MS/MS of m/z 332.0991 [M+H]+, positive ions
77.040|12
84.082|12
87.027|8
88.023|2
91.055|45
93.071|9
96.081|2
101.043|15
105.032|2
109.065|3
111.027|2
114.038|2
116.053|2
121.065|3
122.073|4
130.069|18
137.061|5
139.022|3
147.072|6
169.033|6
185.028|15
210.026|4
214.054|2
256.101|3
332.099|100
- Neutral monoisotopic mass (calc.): 331.0912
- Which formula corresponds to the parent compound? C14H21NO4S2
- Are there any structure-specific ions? 77.040 = phenyl
- What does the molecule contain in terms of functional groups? methoxy; sulfonamide; benzene ring
- What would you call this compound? 4-(2-methoxy-5-methylbenzenesulfonyl)-6-methyl-1lambda4,4-thiazepan-1-one
- Structure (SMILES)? COc1ccc(C)cc1S(=O)(=O)N1CCS(=O)CC(C)C1
- Instrument: Bruker timsTOF Pro 2
- Collision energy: 20/40/60 eV combined
- Collision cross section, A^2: 169.2
